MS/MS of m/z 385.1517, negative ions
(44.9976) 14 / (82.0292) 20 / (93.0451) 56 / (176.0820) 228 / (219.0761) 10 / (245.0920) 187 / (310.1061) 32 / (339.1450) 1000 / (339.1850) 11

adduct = [M+HCOO]-
formula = C18H20N4O3
neutral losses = CH2O2 (formic acid from the adduct) to 339.1450
smiles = CCOc1ccc(NC(=O)N2CCN(c3cccnc3)C(=O)C2)cc1
instrument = Orbitrap ID-X
collision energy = NCE 20
